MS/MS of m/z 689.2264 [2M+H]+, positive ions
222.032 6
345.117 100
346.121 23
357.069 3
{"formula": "C16H19ClF2N2O2", "smiles": "CCCN(CC(F)F)C(=O)c1cc(N2CCCC2=O)ccc1Cl", "instrument": "Bruker timsTOF Pro 2", "collision_energy": "20 eV", "ccs": "238.1"}
